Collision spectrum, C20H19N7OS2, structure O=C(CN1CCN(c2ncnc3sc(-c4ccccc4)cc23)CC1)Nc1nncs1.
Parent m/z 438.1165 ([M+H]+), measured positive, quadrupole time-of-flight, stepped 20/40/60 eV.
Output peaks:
ions = {
    80.050: (0.03, "C5H6N+"),
    82.065: (0.09, "C5H8N+"),
    186.038: 0.03,
    211.033: (0.12, "C12H7N2S+"),
    227.062: 0.03,
    228.060: (0.13, "C12H10N3S+"),
    240.059: (0.03, "C13H10N3S+"),
    252.059: (0.07, "C14H10N3S+"),
    254.075: (1.00, "C14H12N3S+"),
    256.073: 0.08,
    266.074: (0.03, "C15H12N3S+"),
    280.090: (0.45, "C16H14N3S+"),
    282.090: 0.04,
    309.117: (0.29, "C17H17N4S+"),
    337.111: (0.06, "C18H17N4OS+"),
    438.118: (0.83, "C20H20N7OS2+")
}
